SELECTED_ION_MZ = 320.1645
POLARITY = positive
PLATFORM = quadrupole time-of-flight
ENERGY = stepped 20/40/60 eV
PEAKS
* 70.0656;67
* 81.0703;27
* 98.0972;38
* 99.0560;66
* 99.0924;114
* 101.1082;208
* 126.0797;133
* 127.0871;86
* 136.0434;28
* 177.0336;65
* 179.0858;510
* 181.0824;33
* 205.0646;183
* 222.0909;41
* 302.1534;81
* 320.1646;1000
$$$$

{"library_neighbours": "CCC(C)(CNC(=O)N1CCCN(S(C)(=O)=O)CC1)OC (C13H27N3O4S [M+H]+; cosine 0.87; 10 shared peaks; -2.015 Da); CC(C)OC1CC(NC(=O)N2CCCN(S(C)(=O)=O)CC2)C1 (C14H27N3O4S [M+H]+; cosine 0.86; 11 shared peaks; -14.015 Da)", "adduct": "[M+H]+", "formula": "C13H25N3O4S", "name": "N-(2,2-dimethyloxolan-3-yl)-4-methanesulfonyl-1,4-diazepane-1-carboxamide", "smiles": "CC1(C)OCCC1NC(=O)N1CCCN(S(C)(=O)=O)CC1"}
